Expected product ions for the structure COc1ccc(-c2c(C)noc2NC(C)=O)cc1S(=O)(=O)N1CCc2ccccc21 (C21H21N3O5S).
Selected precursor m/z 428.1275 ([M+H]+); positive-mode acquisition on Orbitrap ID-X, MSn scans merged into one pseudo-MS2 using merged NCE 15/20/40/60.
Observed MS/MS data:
major	118.0649 [C8H8N+], 119.0726 [C8H9N+], 91.0541 [C7H7+]
moderate	65.0384, 428.1268 [C21H22N3O5S+], 369.0900 [C19H17N2O4S+], 117.0572 [C8H7N+]
minor	386.1167 [C19H20N3O4S+]
